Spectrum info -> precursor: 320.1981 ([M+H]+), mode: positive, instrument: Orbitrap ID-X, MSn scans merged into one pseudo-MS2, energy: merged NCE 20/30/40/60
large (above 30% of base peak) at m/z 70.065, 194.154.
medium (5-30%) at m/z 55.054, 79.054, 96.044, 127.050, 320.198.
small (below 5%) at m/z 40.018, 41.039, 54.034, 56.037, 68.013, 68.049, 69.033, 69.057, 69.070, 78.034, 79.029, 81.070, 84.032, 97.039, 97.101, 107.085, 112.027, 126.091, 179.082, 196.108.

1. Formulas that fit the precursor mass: C15H30NO4P (-1.3 ppm), C17H25N3O3 (+3.9 ppm), C15H22FN7 (-3.9 ppm), C17H25F4N (-4.7 ppm); 8 CHNOPSFCl formulas within 5 ppm
2. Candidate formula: C17H25N3O3
3. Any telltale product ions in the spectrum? 70.065 = pyrrolinium (proline/pyrrolidine immonium)
4. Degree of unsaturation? 7
5. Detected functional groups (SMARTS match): amide; methoxy; pyrrolidine
6. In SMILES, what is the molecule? COc1nccnc1OC1CCN(C(=O)CCC2CCCC2)C1
